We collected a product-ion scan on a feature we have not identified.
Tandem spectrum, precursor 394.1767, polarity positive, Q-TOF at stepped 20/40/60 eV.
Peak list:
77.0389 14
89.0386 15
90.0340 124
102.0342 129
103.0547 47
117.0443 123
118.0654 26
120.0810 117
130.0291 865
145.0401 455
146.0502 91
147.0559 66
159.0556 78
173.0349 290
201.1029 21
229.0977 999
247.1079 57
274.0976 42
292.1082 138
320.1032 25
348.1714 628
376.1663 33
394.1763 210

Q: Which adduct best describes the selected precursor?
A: [M+H]+
Q: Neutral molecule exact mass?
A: 393.1689
Q: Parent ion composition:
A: C22H24N3O4+
Q: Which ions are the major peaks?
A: 348.1714 C21H22N3O2+, 292.1082 C17H14N3O2+, 229.0977 C13H13N2O2+, 173.0349 C9H5N2O2+, 145.0401 C8H5N2O+, 130.0291 C8H4NO+, 102.0342 C7H4N+, 90.0340 C6H4N+
Q: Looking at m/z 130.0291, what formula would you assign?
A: C8H4NO+
Q: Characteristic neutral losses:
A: CH2O2 (formic acid (or H2O + CO)) to 348.1714
Q: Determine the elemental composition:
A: C22H23N3O4
Q: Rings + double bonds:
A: 13
Q: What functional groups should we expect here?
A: carboxylic acid; amide; benzene ring
Q: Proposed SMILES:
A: CC(C)Cn1nc(C(=O)Nc2cccc(C(C)C(=O)O)c2)c2ccccc2c1=O
